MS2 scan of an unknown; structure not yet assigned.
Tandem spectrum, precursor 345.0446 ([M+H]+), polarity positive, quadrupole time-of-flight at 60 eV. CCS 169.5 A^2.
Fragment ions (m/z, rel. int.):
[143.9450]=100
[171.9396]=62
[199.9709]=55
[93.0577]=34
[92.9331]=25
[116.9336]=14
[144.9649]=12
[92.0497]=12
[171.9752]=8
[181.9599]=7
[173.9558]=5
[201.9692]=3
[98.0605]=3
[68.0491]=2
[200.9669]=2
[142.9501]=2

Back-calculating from [M+H]+, 345.0446 - 1.0073 yields a neutral mass of 344.0373 Da.
Elemental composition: C13H17BrN2O4, +0.4 ppm, RDBE 6.
Taking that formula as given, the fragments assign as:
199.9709 C7H7BrNO+, loss of C6H11NO3
181.9599 C7H5BrN+, loss of C6H13NO4
171.9752 C6H7BrN+, loss of C7H11NO4
171.9396 C5H3BrNO+, loss of C8H15NO3
143.9450 C4H3BrN+, loss of C9H15NO4
93.0577 C6H7N+, loss of C7H11BrNO4
92.0497 C6H6N+, loss of C7H12BrNO4
Each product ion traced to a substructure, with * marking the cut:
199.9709 *C(=O)c1cc(Br)cn1CC
171.9752 *c1cc(Br)cn1CC
171.9396 *C(=O)c1cc(Br)cn1*
143.9450 *c1cc(Br)cn1*
The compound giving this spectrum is 1-(4-bromo-1-ethyl-1H-pyrrole-2-carbonyl)-3-methoxypyrrolidine-3-carboxylic acid, C13H17BrN2O4, SMILES CCn1cc(Br)cc1C(=O)N1CCC(OC)(C(=O)O)C1.
